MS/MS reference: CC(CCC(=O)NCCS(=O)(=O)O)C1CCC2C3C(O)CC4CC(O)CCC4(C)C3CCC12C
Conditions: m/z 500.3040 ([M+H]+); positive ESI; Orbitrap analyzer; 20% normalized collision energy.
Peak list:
+++ [over 30%]: 126.022 [C2H8NO3S+] / 464.284 [C26H42NO4S+] | ++ [5 to 30%]: 161.133 [C12H17+] / 175.149 [C13H19+] / 201.164 [C15H21+] / 208.064 [C7H14NO4S+] / 230.113 / 339.269 [C24H35O+]
